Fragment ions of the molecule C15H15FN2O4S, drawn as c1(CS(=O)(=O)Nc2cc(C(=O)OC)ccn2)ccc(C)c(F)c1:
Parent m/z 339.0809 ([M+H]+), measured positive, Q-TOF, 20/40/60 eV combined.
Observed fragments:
dominant [>30%]: 123.061
intermediate [5-30%]: 275.120, 153.066, 103.055, 77.039
minor [<5%]: 97.045
Collision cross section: 169.1
